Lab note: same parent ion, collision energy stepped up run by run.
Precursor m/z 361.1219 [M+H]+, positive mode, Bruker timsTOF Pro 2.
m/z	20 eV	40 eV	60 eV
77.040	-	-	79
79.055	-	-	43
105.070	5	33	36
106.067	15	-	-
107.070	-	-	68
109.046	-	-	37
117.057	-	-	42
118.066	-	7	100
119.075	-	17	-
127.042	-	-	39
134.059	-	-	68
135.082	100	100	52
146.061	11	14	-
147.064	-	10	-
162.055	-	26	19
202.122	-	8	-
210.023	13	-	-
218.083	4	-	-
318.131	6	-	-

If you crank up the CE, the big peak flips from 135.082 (C9H11O+) to 118.066 (C8H8N+).
FORMULA: C18H20N2O4S
SMILES: COc1ccc(CCNS(=O)(=O)c2ccc3c(c2)CCC(=O)N3)cc1
